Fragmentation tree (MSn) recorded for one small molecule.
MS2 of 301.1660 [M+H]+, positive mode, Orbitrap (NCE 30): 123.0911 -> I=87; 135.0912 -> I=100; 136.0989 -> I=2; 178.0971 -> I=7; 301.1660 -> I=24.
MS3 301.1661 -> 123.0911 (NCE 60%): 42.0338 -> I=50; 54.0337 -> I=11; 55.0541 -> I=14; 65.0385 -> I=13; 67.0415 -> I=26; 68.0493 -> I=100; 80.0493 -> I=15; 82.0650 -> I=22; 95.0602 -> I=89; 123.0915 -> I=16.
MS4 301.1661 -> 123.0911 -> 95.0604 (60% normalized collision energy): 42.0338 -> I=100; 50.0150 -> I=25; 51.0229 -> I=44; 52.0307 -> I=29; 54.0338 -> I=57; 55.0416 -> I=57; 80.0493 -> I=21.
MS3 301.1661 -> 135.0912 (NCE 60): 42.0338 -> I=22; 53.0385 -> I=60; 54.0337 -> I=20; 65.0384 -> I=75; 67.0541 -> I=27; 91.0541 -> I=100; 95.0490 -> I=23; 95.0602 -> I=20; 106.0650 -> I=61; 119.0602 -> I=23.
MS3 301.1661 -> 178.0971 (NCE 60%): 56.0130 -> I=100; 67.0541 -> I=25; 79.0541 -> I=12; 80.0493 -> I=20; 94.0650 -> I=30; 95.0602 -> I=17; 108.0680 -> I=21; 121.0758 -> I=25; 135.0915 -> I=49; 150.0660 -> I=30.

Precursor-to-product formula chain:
C16H21N4O2+ -(C9H10N2O2)-> C7H11N2+ -(C2H4)-> C5H7N2+
C16H21N4O2+ -(C8H10N2O2)-> C8H11N2+
C16H21N4O2+ -(C7H9NO)-> C9H12N3O+
What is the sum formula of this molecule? C16H20N4O2
Inferred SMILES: n1c2c(c(CNC(=O)c3noc4c3CCCC4)n1C)CCC2
